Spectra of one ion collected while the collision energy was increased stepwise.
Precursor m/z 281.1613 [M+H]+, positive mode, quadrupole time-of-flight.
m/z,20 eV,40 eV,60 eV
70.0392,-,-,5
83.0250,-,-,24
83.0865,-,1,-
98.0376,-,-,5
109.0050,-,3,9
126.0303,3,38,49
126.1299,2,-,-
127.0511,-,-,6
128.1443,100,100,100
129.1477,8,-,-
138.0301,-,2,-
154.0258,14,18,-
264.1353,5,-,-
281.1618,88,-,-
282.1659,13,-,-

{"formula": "C13H20N4O3", "smiles": "CC(C)C1CCN(C(=O)c2[nH]c(=O)[nH]c(=O)c2N)CC1"}
